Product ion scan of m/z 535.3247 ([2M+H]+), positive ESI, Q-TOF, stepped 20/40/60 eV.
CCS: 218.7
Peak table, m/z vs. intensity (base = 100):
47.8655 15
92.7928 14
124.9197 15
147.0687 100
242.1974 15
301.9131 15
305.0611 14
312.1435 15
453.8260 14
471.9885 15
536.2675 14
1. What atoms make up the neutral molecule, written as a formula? C13H21N3O3
2. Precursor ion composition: C26H43N6O6+
